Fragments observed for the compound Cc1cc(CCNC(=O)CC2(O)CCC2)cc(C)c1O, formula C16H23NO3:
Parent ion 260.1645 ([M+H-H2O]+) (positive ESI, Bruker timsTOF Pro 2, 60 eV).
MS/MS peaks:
77.038[46] = C6H5+; 78.047[43] = C6H6+; 105.072[100] = C8H9+; 115.057[36] = C9H7+; 133.065[52]
